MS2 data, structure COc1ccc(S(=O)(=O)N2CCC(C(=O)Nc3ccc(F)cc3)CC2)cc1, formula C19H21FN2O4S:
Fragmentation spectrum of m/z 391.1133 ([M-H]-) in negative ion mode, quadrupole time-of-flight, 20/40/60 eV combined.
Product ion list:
[107.0497,11](C7H7O-) [110.0396,5](C6H5FN-) [170.9976,16] [186.0234,100](C7H8NO3S-) [391.1136,61](C19H20FN2O4S-)
